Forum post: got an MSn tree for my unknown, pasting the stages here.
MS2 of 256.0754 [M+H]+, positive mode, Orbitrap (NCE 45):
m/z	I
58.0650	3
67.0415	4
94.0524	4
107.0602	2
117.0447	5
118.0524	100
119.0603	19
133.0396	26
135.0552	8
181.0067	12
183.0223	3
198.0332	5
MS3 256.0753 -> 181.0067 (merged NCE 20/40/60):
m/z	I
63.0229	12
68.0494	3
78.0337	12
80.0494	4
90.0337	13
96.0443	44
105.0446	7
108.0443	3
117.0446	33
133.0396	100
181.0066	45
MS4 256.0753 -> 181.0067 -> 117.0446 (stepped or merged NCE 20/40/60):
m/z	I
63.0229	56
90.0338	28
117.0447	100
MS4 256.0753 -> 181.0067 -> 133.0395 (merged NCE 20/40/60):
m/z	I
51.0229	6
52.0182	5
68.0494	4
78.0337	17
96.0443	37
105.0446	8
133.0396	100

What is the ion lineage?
C10H14N3O3S+ -(C3H9NO)-> C7H5N2O2S+ -(O2S)-> C7H5N2+
C10H14N3O3S+ -(C3H9NO)-> C7H5N2O2S+ -(OS)-> C7H5N2O+
Question: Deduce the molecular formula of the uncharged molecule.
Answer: C10H13N3O3S
Question: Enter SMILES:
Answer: CC(O)CNS(=O)(=O)c1c[nH]c2ncccc12
